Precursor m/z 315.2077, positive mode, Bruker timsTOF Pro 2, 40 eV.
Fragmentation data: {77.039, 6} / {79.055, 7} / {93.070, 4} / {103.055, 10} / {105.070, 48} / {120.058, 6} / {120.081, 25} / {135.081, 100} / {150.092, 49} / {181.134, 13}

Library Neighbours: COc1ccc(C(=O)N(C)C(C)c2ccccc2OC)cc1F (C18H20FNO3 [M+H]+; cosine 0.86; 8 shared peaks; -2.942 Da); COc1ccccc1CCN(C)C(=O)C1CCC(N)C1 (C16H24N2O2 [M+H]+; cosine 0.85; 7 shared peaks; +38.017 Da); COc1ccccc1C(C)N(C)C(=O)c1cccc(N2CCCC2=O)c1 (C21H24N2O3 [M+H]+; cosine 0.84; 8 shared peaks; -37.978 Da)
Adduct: [M+H]+
Formula: C19H26N2O2
Diagnostic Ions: 77.039 = phenyl
Smiles: COc1ccccc1C(C)N(C)Cc1ncc(C)c(OC)c1C
